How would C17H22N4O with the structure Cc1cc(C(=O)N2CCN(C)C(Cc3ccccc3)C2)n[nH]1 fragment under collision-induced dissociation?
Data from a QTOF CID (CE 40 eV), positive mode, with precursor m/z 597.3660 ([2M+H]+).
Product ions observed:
LARGE (>30%) | 299.186
SMALL (<5%) | 117.069	166.097	242.131	258.157
